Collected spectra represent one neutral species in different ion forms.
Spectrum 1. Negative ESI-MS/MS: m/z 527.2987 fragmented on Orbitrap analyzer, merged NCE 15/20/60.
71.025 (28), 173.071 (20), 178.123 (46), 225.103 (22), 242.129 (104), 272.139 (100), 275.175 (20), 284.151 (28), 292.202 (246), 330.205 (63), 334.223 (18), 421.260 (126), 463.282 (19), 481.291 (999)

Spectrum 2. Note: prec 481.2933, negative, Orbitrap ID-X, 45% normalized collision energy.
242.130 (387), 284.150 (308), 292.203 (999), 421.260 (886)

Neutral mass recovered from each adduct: 482.3005 from 527.2987 as [M+HCOO]-, 482.3006 from 481.2933 as [M-H]-.
{"formula": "C26H38N6O3", "fragments": "from the [M+HCOO]- precursor, 481.291 C26H37N6O3-; 421.260 C25H33N4O2-; 292.202 C16H26N3O2-; 272.139 C15H18N3O2-; 242.129 C14H16N3O-", "class": "Organic acids and derivatives > Carboxylic acids and derivatives > Amino acids, peptides, and analogues", "smiles": "NC(=O)C(Cc1ccccc1)NC(=O)C(CCCN=C(N)N)NC(=O)C12CC3CC(CC(C3)C1)C2"}
